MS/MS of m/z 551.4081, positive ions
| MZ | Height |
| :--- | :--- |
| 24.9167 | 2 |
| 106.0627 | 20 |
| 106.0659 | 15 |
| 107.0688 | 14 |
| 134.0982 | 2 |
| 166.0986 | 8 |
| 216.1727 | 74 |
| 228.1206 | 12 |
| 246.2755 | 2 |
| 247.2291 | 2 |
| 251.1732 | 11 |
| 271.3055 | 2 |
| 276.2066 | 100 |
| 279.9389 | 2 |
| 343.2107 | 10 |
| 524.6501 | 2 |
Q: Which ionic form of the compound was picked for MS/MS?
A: [2M+H]+
Q: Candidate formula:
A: C16H25N3O
Q: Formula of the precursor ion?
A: C32H51N6O2+
Q: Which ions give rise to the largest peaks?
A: 276.2066 C16H26N3O+, 216.1727 C15H22N+, 166.0986 C8H12N3O+, 106.0659 C7H8N+
Q: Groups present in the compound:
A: aniline nitrogen, urea, benzene ring
Q: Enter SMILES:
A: CC1CCCCC1CNc1ccc(CNC(N)=O)cc1
Q: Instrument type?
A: Bruker timsTOF Pro 2
Q: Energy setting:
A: 40 eV
Q: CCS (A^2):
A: 239.3
